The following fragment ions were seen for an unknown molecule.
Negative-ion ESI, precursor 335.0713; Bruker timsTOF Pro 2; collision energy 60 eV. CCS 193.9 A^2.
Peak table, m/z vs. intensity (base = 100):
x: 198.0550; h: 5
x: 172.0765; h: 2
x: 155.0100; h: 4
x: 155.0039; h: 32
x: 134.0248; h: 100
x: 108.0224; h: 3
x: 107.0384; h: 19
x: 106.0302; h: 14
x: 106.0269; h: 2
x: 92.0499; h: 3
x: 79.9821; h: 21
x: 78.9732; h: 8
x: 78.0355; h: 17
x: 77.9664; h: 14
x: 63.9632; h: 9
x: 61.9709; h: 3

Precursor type [M-H]-; M(neutral) = 335.0713 + 1.0073 = 336.0786 Da.
Within 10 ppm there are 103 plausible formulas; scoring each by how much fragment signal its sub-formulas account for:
C12H17FN2O6S -1.7 ppm, 98%
C15H16N2O5S +1.7 ppm, 100%
C13H18F2N2O2S2 +2.4 ppm, 98%
Best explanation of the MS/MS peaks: C15H16N2O5S (+1.7 ppm, RDBE 9).
Identify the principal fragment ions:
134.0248 C7H4NO2-, loss of C8H11NO3S
107.0384 C6H5NO-, loss of C9H10NO4S
106.0302 C6H4NO-, loss of C9H11NO4S
92.0499 C6H6N-, loss of C9H9NO5S
79.9821 H2NO2S-, loss of C15H13NO3
78.9732 HNO2S-, loss of C15H14NO3
78.0355 C5H4N-, loss of C10H11NO5S
77.9664 NO2S-, loss of C15H15NO3
63.9632 O2S-, loss of C15H15N2O3
Structure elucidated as COCC(=O)Nc1ccc(Oc2ccc(S(N)(=O)=O)cc2)cc1; its formula is C15H16N2O5S.
